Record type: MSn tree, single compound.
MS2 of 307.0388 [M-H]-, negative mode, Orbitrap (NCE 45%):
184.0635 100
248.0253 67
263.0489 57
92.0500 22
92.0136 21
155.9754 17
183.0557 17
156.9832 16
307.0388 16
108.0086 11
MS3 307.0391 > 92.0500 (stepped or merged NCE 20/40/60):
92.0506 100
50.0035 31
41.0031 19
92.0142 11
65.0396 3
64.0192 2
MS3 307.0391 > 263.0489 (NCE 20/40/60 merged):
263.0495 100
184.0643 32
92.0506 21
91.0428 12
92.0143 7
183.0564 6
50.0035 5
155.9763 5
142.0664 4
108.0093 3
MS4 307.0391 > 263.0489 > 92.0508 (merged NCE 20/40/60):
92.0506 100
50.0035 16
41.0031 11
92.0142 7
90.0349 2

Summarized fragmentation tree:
C13H11N2O5S- -(C7H5NO5S)-> C6H6N-
C13H11N2O5S- -(CO2)-> C12H11N2O3S- -(C6H5NO3S)-> C6H6N-
Q: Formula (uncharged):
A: C13H12N2O5S
Q: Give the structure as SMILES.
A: O=S(=O)(Nc1ccc(C(=O)O)cc1)c1ccc(OC)nc1
